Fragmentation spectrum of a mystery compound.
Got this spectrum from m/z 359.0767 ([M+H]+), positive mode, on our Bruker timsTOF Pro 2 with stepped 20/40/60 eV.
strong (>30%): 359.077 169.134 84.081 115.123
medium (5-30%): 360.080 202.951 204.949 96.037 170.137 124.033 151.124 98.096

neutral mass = 358.0692
precursor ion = C15H21BrFN2O2+
fragments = 202.951 C7H5BrFO+, 169.134 C9H17N2O+, 124.033 C7H5FO+, 115.123 C6H15N2+, 98.096 C6H12N+, 96.037 C6H5F+, 84.081 C5H10N+
formula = C15H20BrFN2O2
rdbe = 6
groups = amide; secondary amine; benzene ring; pyrrolidine; aryl fluoride; aryl bromide
smiles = CNCC1CCN(C(=O)CCOc2ccc(Br)cc2F)C1
